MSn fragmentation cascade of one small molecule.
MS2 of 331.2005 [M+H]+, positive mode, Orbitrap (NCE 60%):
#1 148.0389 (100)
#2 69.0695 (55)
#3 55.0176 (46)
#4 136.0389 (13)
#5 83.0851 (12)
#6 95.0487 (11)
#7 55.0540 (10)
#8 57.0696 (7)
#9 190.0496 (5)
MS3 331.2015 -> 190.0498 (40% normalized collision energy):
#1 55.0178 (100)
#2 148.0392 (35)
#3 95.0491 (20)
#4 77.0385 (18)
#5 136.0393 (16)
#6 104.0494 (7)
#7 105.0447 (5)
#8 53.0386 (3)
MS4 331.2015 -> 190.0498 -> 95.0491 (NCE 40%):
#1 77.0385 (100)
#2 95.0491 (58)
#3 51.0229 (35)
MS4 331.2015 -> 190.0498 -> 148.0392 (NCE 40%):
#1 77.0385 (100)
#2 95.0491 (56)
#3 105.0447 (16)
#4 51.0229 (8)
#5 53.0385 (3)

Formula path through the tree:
C19H27N2O3+ -(C9H19N)-> C10H8NO3+ -(C4HNO2)-> C6H7O+
C19H27N2O3+ -(C9H19N)-> C10H8NO3+ -(C2H2O)-> C8H6NO2+
Q: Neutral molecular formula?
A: C19H26N2O3
Q: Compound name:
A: 3-(2-oxo-1,3-benzoxazol-3(2H)-yl)-N-(3,3,5-trimethylcyclohexyl)propanamide
Q: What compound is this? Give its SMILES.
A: c1cccc2c1oc(=O)n2CCC(=O)NC1CC(C)CC(C)(C)C1
